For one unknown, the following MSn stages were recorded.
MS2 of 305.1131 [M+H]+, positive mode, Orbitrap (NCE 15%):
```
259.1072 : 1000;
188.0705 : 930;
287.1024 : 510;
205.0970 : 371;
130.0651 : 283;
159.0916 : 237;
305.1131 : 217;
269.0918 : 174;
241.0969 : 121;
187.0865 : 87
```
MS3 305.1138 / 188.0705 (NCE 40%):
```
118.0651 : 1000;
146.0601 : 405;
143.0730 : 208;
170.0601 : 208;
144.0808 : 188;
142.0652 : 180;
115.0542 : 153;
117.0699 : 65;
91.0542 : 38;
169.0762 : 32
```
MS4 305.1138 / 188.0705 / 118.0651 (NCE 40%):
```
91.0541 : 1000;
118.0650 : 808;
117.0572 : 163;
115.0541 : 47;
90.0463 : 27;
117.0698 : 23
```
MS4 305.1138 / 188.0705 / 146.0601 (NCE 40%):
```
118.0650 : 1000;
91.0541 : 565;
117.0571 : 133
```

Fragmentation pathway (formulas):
C15H17N2O5+, minus C4H7NO3 gives C11H10NO2+, minus C3H2O2 gives C8H8N+
C15H17N2O5+, minus C4H7NO3 gives C11H10NO2+, minus C2H2O gives C9H8NO+
FORMULA	C15H16N2O5
SMILES	C(CC(=O)O)C(=O)NC(Cc1c[nH]c2ccccc12)C(=O)O
NAME	N-(3-carboxypropanoyl)tryptophan
